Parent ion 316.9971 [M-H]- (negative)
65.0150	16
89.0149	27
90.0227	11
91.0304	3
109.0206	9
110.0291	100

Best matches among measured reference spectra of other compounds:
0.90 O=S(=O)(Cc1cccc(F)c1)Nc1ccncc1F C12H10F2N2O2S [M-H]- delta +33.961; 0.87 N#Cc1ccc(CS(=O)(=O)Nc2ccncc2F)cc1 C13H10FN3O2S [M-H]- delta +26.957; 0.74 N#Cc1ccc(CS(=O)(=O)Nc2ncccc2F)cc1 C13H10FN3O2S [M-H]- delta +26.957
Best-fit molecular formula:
C12H9ClF2N2O2S
2D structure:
c1cncc(F)c1NS(=O)(=O)Cc1ccc(F)c(Cl)c1
Instrument:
Bruker timsTOF Pro 2
CE:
60 eV
Collision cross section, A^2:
161.3
